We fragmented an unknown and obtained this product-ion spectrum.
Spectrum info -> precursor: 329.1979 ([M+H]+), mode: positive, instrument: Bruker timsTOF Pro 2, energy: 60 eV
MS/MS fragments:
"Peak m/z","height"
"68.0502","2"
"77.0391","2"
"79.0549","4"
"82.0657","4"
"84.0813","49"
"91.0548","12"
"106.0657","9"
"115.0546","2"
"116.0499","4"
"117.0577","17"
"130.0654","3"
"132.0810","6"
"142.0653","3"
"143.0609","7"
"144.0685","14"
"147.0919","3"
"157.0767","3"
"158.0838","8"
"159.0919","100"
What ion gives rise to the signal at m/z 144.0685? C9H8N2+
Anyone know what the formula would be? C18H24N4O2
functional_groups: amide, benzene ring, pyrrolidine, imidazole
Predicted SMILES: CC(=O)N1CCC(C)(C(=O)NCc2nc3cccc(C)c3n2C)C1
